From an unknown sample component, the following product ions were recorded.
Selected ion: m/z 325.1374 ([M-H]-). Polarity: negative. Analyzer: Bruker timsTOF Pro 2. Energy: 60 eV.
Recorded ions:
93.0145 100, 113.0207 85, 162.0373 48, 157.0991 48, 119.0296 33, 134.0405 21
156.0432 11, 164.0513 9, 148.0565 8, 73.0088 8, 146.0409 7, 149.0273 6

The [M-H]- assignment implies a neutral mass of 325.1374 + 1.0073 = 326.1447 Da.
Mass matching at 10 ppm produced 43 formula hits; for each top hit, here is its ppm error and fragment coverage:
C16H20F2N2O3 +1.5 ppm, 96%
C12H19FN8S +2.9 ppm, 76%
C10H21F2N6O2P +4.6 ppm, 76%
C9H17F3N8O2 +6.2 ppm, 76%
m/z 113.0207: C6H3F2- (C16H20F2N2O3); unassigned (C12H19FN8S).
Fragment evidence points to C16H20F2N2O3; deviation +1.5 ppm, 7 rings plus double bonds.
Fragments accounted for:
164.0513 C9H7FNO-, loss of C7H12FNO2
157.0991 C7H13N2O2-, loss of C9H6F2O
148.0565 C9H7FN-, loss of C7H12FNO3
134.0405 C8H5FN-, loss of C8H14FNO3
119.0296 C8H4F-, loss of C8H15FN2O3
113.0207 C6H3F2-, loss of C10H16N2O3
93.0145 C6H2F-, loss of C10H17FN2O3
Each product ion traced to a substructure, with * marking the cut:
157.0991 *N1CCC(C)(NCC(=O)O)C1
113.0207 *c1cc(F)ccc1F
The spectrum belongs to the C16H20F2N2O3 compound N1(C(=O)CCc2cc(F)ccc2F)CCC(C)(NCC(=O)O)C1.
